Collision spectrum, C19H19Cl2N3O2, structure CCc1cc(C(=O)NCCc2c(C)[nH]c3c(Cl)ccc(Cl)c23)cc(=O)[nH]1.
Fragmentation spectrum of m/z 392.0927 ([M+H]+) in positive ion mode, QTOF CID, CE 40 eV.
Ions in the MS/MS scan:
122.060 6 C7H8NO+
123.068 5
150.055 7 C8H8NO2+
167.082 8 C8H11N2O2+
190.042 4 C11H9ClN+
191.050 47
226.019 100 C11H10Cl2N+
CCS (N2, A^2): 183.3
